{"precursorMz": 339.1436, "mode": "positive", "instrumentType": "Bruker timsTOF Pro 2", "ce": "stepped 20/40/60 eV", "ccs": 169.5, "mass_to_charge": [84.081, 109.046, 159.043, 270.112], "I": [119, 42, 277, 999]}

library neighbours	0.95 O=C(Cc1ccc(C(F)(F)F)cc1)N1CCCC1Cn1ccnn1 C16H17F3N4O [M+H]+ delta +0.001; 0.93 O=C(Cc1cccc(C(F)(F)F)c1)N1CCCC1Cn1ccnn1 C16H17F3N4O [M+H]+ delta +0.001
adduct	[M+H]+
formula	C16H17F3N4O
groups	amide, benzene ring, pyrrolidine, trifluoromethyl
smiles	FC(F)(F)c1ccccc1CC(=O)N1CCCC1Cn1ccnn1
